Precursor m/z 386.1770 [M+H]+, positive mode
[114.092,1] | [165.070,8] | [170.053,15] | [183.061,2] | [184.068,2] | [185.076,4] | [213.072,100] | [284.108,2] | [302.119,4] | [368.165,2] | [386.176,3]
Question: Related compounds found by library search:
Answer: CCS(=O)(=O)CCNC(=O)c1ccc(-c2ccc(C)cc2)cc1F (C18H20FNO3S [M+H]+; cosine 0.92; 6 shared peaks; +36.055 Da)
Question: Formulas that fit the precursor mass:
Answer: C22H24FNO4 (+2.0 ppm), C17H30F3NOS2 (-6.1 ppm), C17H27N3O5S (+6.7 ppm), C19H28FNO4S (-6.7 ppm); 79 CHNOPSFCl formulas within 10 ppm
Question: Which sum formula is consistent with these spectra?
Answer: C22H24FNO4
Question: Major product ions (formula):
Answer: 302.119 C17H17FNO3+, 213.072 C14H10FO+, 185.076 C13H10F+, 170.053 C12H7F+, 165.070 C13H9+
Question: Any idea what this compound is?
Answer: 3-(1-{3-fluoro-4'-methyl-[1,1'-biphenyl]-4-yl}-N-(oxan-4-yl)formamido)propanoic acid
Question: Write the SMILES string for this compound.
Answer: C1COCCC1N(CCC(=O)O)C(=O)c1ccc(-c2ccc(C)cc2)cc1F
Question: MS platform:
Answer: Bruker timsTOF Pro 2
Question: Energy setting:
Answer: 20/40/60 eV combined
Question: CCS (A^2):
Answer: 195.5
